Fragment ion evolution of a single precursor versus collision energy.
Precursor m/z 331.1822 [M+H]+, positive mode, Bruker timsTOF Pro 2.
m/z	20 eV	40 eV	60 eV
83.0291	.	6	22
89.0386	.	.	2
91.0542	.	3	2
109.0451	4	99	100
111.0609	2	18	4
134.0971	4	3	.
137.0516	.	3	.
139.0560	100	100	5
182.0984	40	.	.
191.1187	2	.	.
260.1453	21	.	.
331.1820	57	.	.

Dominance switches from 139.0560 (C8H8FO+) to 109.0451 (C7H6F+) across the collision energy range.
Q: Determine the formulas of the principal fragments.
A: 182.0984 C10H13FNO+, 139.0560 C8H8FO+, 111.0609 C7H8F+, 109.0451 C7H6F+, 83.0291 C5H4F+
Q: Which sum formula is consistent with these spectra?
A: C19H23FN2O2
Q: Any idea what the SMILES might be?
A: COc1ccc(F)cc1CN(C)CC(=O)Nc1cccc(C)c1C
Q: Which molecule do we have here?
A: N-(2,3-dimethylphenyl)-2-{[(5-fluoro-2-methoxyphenyl)methyl](methyl)amino}acetamide
